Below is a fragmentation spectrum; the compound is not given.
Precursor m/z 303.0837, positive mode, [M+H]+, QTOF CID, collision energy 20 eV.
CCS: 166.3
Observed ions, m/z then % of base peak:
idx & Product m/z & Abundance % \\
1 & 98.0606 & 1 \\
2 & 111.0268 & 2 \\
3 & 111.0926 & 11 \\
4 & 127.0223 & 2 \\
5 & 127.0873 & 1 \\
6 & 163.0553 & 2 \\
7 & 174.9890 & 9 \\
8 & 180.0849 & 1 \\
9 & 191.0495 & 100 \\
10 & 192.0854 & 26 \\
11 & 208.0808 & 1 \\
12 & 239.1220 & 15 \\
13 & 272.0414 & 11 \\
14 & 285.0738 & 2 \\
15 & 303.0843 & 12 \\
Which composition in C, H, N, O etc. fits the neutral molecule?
C12H18N2O3S2
Compound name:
1-[(4,5-dimethylthiophen-2-yl)sulfonyl]-N-methylpyrrolidine-3-carboxamide
Annotated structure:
CNC(=O)C1CCN(S(=O)(=O)c2cc(C)c(C)s2)C1
